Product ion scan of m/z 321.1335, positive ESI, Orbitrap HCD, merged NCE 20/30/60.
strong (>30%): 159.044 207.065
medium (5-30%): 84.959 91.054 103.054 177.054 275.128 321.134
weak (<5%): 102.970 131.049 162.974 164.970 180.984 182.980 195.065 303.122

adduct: [M+H]+
formula: C17H20O6
name: mycophenolic acid
smiles: COc1c(C)c2c(c(O)c1CC=C(C)CCC(=O)O)C(=O)OC2
